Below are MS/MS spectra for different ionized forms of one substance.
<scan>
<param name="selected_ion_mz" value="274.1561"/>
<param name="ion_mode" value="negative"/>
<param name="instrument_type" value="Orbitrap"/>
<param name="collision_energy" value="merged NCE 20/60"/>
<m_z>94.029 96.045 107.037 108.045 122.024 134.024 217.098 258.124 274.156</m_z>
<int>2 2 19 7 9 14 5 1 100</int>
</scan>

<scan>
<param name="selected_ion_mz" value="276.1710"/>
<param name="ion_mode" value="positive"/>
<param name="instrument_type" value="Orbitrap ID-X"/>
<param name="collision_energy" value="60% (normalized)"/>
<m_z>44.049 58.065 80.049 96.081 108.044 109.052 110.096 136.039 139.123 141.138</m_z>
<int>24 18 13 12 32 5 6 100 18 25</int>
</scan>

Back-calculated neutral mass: 275.1634 from 274.1561 as [M-H]-; 275.1637 from 276.1710 as [M+H]+.
1. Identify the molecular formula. C15H21N3O2
2. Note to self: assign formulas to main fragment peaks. from the [M+H]+ precursor, 141.138 C8H17N2+, 136.039 C7H6NO2+, 108.044 C6H6NO+, 58.065 C3H8N+, 44.049 C2H6N+
3. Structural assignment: CN1CC2CN(C(=O)Cc3cncc(O)c3)CC2(C)C1
